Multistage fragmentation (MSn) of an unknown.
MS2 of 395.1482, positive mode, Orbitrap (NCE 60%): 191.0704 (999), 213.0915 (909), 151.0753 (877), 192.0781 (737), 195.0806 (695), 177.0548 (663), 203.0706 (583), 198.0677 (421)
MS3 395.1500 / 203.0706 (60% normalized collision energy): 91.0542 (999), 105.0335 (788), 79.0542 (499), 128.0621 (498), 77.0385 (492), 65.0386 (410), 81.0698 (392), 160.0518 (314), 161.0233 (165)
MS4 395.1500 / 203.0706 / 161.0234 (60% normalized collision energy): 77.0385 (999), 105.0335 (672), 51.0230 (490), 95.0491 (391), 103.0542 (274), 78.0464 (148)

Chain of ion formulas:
C23H23O6+, minus C11H12O3 gives C12H11O3+, minus C3H6 gives C9H5O3+
{"adduct": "[M+H]+", "formula": "C23H22O6", "class": "Rotenoids", "smiles": "COc1cc2c(cc1OC)C1C(=O)c3ccc4c(c3OC1CO2)C=CC(C)(C)O4", "name": "Deguelin"}
